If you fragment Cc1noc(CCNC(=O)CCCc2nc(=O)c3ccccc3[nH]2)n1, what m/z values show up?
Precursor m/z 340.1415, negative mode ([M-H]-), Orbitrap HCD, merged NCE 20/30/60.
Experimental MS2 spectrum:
S (over 30%): 159.0555	230.0926 [C12H12N3O2-] | M (5 to 30%): 171.0555	213.0660 [C12H9N2O2-]	340.1411 [C17H18N5O3-] | W (up to 5%): 58.0292 [C2H4NO-]	97.0402 [C4H5N2O-]
